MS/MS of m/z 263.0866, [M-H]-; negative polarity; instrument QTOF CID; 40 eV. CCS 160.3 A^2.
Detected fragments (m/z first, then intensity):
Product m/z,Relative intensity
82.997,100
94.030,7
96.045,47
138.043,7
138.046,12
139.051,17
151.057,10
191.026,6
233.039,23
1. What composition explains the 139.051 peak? C6H7N2O2-
2. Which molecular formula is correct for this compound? C13H16N2O2S
3. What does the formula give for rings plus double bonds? 7
4. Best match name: 3,5-dimethyl-N-[1-(thiophen-2-yl)propyl]-1,2-oxazole-4-carboxamide
5. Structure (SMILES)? c1ccsc1C(CC)NC(=O)c1c(C)noc1C
